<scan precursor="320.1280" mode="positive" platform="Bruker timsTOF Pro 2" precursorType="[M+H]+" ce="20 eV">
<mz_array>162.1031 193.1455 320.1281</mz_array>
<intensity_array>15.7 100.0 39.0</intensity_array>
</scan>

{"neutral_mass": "319.1200", "candidate_formulas": "C15H18ClN5O (+2.3 ppm), C15H26ClNS2 (+3.8 ppm), C10H18FN7O2S (-6.1 ppm), C14H19F2NO5 (-7.5 ppm), C18H14FN5 (-8.1 ppm); 49 CHNOPSFCl formulas within 10 ppm", "formula": "C15H18ClN5O", "fragments": "193.1455 C10H17N4+, 162.1031 C9H12N3+", "smiles": "C1CC(N(C)C(=O)c2cc(Cl)c[nH]2)CN(c2cccnn2)C1"}
